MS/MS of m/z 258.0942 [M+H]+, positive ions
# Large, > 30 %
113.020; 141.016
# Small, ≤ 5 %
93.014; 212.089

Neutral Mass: 257.0863
Candidate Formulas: C12H13F2NO3 (+2.2 ppm), C10H15F4NS (+3.1 ppm), C7H17ClFN5S (-3.1 ppm), C6H16ClN5O4 (-8.4 ppm), C7H16FN3O4S (+9.2 ppm); 17 CHNOPSFCl formulas within 10 ppm
Formula: C12H13F2NO3
Name: 2-[1-(2,3-difluorophenyl)-N-propylformamido]acetic acid
Smiles: CCCN(CC(=O)O)C(=O)c1cccc(F)c1F
Instrument: Bruker timsTOF Pro 2
Collision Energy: stepped 20/40/60 eV
Ccs: 149.8
